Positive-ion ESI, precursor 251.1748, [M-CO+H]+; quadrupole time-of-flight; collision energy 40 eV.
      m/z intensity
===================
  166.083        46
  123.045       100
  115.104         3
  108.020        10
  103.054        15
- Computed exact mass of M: 278.1630
- Which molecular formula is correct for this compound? C15H22N2O3
- Annotate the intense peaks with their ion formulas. 123.045 C7H7O2+; 108.020 C6H4O2+
- Can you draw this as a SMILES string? CCc1occc1C(=O)N1CCNC(=O)C1CC(C)C
